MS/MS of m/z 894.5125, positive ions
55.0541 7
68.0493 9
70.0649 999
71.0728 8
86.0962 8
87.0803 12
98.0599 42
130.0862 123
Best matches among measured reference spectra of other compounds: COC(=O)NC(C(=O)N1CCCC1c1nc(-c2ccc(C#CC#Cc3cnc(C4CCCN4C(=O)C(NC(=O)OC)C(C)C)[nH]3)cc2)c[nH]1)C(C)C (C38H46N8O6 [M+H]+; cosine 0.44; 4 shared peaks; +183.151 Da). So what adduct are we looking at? [M+H]+. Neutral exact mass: 893.5051. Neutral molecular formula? C50H67N7O8. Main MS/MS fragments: 130.0862 C6H12NO2+; 70.0649 C4H8N+. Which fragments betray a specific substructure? 70.0649 = pyrrolinium (proline/pyrrolidine immonium). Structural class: Organic acids and derivatives > Carboxylic acids and derivatives > Amino acids, peptides, and analogues. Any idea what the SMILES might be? COC(=O)NC(C(=O)N1CCCC1C(=O)Nc1ccc(C2CCC(c3ccc(NC(=O)C4CCCN4C(=O)C(NC(=O)OC)C(C)C)cc3)N2c2ccc(C(C)(C)C)cc2)cc1)C(C)C. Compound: Ombitasvir. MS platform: Orbitrap ID-X. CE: NCE 60.
